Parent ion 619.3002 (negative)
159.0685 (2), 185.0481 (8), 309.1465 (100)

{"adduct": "[2M-H]-", "formula": "C16H18N6O", "fragments": "309.1465 C16H17N6O-, 185.0481 C9H5N4O-", "groups": "amide; benzene ring; pyrazole", "smiles": "CC(C)(C)n1cc(C(=O)Nc2cccc(-c3nnc[nH]3)c2)cn1", "instrument": "Bruker timsTOF Pro 2", "collision_energy": "stepped 20/40/60 eV", "ccs": "246.9"}
